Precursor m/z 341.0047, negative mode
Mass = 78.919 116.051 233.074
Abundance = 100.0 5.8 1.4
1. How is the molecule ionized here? [M-H]-
2. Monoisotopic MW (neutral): 342.0116
3. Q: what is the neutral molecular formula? C15H11BrN4O
4. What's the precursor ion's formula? C15H10BrN4O-
5. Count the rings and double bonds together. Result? 12
6. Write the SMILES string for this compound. O=C(Nc1ccccc1Br)c1cccc(-n2ccnn2)c1
7. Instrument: Bruker timsTOF Pro 2
8. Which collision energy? 40 eV
9. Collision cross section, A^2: 168.5
